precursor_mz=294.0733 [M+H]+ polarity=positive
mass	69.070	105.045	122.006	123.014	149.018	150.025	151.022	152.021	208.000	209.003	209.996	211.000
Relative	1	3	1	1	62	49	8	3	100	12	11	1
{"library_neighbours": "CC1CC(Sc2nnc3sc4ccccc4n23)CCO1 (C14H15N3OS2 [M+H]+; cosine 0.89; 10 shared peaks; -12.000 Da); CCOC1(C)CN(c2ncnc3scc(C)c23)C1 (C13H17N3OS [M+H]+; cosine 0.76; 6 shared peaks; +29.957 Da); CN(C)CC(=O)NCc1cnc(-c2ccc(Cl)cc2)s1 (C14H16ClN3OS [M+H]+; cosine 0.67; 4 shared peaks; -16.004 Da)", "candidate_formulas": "C13H15N3OS2 (+1.3 ppm), C8H7F4N7O (+4.1 ppm), C9H15ClF3NO4 (+6.3 ppm), C12H12ClN5O2 (-6.6 ppm); 51 CHNOPSFCl formulas within 10 ppm", "formula": "C13H15N3OS2", "fragments": "208.000 C8H6N3S2+", "smiles": "CC(C)(CO)CSc1nnc2sc3ccccc3n12", "instrument": "Bruker timsTOF Pro 2", "collision_energy": "40 eV", "ccs": "162.2"}
